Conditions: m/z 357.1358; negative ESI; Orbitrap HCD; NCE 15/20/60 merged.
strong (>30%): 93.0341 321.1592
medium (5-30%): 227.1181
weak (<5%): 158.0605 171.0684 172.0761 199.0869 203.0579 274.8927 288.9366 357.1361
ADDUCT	[M+Cl]-
FORMULA	C20H22N2O2
FRAGMENTS	321.1592 C20H21N2O2-; 227.1181 C14H15N2O-; 158.0605 C10H8NO-; 93.0341 C6H5O-
NEUTRAL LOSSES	ClH (hydrogen chloride) to 321.1592
RDBE	11
GROUPS	secondary amine; benzene ring; pyridine
SMILES	Cc1ccc2[nH]c(CNCCCOc3ccccc3)cc(=O)c2c1
